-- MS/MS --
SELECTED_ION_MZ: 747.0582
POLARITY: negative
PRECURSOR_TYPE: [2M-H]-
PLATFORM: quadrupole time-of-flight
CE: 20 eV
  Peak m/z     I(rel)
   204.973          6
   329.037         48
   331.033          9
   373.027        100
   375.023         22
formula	C14H15ClN2O6S
rdbe	8
